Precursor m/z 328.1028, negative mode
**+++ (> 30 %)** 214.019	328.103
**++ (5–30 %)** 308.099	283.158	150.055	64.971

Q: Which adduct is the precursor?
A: [M-H]-
Q: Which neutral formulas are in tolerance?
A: C15H20FNO4S (+1.1 ppm), C8H15ClF3N9 (+3.0 ppm), C12H18F3NO6 (+4.4 ppm); 53 CHNOPSFCl formulas within 10 ppm
Q: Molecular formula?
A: C15H20FNO4S
Q: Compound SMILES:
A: O=S(=O)(CC1CCCC1CF)NCc1ccc2c(c1)OCO2
Q: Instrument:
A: Bruker timsTOF Pro 2
Q: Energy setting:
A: stepped 20/40/60 eV
Q: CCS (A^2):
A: 181.9
